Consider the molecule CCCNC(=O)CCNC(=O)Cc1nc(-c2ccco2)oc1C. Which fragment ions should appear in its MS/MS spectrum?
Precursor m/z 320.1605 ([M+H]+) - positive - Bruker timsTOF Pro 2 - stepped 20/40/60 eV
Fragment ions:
strong (>30%): 162.0556 261.0876 190.0506 207.0769 94.0288 320.1612
medium (5-30%): 219.0769 131.1183 95.0129 114.0916 69.0333 302.1499
